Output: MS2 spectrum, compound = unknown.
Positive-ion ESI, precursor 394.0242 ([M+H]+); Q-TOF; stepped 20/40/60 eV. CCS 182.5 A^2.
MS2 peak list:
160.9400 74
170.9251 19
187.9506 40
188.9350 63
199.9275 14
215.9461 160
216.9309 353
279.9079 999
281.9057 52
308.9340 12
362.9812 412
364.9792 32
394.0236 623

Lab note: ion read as [M+H]+, so M = 394.0242 - 1.0073 = 393.0169 Da.
Elemental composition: C13H17BrFN3O3S, +2.9 ppm, RDBE 6.
Going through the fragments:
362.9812 C12H13BrFN2O3S+, loss of methylamine (CH5N)
279.9079 C7H4BrFNO3S+, loss of C6H14N2
215.9461 C7H4BrFNO+, loss of C6H14N2O2S
187.9506 C6H4BrFN+, loss of C7H14N2O3S
Candidate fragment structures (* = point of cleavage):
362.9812 *C1CCCN(C(=O)c2cc(F)cc(S(N)(=O)=O)c2Br)C1
279.9079 *C(=O)c1cc(F)cc(S(N)(=O)=O)c1Br
The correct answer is 2-bromo-5-fluoro-3-[3-(methylamino)piperidine-1-carbonyl]benzene-1-sulfonamide, C13H17BrFN3O3S, SMILES CNC1CCCN(C(=O)c2cc(F)cc(S(N)(=O)=O)c2Br)C1.
